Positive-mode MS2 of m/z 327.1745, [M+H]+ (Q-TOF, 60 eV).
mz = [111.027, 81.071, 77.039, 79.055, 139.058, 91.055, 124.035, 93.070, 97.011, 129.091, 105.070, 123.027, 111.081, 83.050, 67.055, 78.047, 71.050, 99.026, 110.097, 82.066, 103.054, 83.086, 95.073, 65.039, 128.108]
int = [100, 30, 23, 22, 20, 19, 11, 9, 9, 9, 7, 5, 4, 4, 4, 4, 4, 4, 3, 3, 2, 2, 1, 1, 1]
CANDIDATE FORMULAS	C16H26N2O3S (+2.5 ppm), C17H27O4P (+7.7 ppm), C14H25F3N2OS (+10.0 ppm); 38 CHNOPSFCl formulas within 10 ppm
FORMULA	C16H26N2O3S
SMILES	Cc1ccc(CC(C)NC(=O)NCC2(CO)CCOCC2)s1
